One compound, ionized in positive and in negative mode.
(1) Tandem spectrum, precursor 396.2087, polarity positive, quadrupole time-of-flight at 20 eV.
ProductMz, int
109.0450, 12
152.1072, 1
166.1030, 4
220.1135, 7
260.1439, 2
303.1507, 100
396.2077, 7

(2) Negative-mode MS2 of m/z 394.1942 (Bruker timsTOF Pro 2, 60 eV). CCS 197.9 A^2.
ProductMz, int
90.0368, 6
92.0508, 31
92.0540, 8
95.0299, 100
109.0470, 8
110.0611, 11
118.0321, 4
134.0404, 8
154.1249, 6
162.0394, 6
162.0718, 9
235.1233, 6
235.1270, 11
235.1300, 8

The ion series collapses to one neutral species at 395.2014 from 396.2087 as [M+H]+, 395.2015 from 394.1942 as [M-H]-.
Formula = C23H26FN3O2
Fragments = from the [M+H]+ precursor, 303.1507 C17H20FN2O2+, 220.1135 C13H15FNO+, 166.1030 C10H13FN+, 109.0450 C7H6F+
Smiles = O=C(Nc1ccccc1)N1CCC(C(=O)N(Cc2ccc(F)cc2)C2CC2)CC1
